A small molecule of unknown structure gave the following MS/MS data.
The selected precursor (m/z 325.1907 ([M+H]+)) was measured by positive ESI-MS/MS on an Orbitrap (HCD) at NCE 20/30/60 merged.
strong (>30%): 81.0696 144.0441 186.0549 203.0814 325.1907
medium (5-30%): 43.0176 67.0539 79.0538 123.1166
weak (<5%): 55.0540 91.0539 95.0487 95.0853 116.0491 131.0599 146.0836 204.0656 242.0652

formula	C20H24N2O2
name	N-(1-bicyclo[2.2.1]hept-2-ylethyl)-5-methyl-3-phenyl-4-isoxazolecarboxamide
smiles	Cc1onc(-c2ccccc2)c1C(=O)NC(C)C1CC2CCC1C2
